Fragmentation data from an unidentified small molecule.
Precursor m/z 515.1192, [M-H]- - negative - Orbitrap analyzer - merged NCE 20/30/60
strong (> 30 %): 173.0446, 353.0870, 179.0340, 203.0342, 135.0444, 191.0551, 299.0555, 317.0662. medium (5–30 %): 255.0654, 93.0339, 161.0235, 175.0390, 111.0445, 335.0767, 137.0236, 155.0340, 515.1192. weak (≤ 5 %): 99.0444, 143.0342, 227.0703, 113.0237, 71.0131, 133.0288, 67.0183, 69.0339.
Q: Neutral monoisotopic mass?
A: 516.1268
Q: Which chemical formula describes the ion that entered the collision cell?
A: C25H23O12-
Q: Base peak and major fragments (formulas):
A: 353.0870 C16H17O9-, 317.0662 C16H13O7-, 299.0555 C16H11O6-, 203.0342 C11H7O4-, 191.0551 C7H11O6-, 179.0340 C9H7O4-, 173.0446 C7H9O5-, 135.0444 C8H7O2-
Q: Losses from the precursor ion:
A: C9H6O3 (a caffeoyl unit) to 353.0870
Q: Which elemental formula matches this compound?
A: C25H24O12
Q: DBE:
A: 14
Q: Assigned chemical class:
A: Organic oxygen compounds / Organooxygen compounds
Q: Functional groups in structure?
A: carboxylic acid; ester; phenol; alcohol; benzene ring
Q: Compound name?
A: 1,4-Dicaffeoylquinic acid
Q: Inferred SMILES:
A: O=C(C=Cc1ccc(O)c(O)c1)OC1C(O)CC(OC(=O)C=Cc2ccc(O)c(O)c2)(C(=O)O)CC1O
